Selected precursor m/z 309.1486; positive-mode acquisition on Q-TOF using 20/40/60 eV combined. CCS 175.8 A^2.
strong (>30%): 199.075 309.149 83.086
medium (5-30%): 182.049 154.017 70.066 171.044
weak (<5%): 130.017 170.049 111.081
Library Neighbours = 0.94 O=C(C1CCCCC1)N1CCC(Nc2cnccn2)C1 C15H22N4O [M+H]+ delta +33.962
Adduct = [M+H]+
Neutral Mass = 308.1404
Candidate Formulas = C14H26Cl2N2O (-2.9 ppm), C15H21ClN4O (+3.0 ppm), C14H22F2O5 (-7.2 ppm), C18H19F3O (+8.2 ppm), C15H26F2S2 (-10.0 ppm); 36 CHNOPSFCl formulas within 10 ppm
Formula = C15H21ClN4O
Precursor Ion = C15H22ClN4O+
Diagnostic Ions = 70.066 = pyrrolinium (proline/pyrrolidine immonium)
Groups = amide; pyrrolidine; pyrimidine; aryl chloride
Smiles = O=C(C1CCCCC1)N1CCC(Nc2ncc(Cl)cn2)C1
